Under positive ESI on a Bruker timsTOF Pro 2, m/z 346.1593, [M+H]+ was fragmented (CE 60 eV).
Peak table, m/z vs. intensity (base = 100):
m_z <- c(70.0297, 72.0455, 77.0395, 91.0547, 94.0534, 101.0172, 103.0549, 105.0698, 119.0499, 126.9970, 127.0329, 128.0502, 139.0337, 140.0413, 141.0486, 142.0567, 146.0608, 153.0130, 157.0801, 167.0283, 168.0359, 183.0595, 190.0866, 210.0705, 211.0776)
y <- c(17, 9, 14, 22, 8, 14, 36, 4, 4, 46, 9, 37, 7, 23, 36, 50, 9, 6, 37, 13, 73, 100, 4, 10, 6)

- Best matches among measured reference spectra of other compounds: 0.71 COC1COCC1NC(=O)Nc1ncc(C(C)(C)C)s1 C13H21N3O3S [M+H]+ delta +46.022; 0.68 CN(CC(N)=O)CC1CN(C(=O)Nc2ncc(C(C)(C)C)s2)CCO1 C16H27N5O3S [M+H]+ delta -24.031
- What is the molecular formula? C18H23N3O2S
- Major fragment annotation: 183.0595 C8H11N2OS+, 168.0359 C7H8N2OS+, 157.0801 C7H13N2S+, 142.0567 C6H10N2S+, 141.0486 C6H9N2S+, 128.0502 C9H6N+, 126.9970 C4H3N2OS+, 103.0549 C8H7+
- Give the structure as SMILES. CC(C)(C)c1cnc(NC(=O)N2CCOCC2c2ccccc2)s1
- Name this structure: N-(5-tert-butyl-1,3-thiazol-2-yl)-3-phenylmorpholine-4-carboxamide
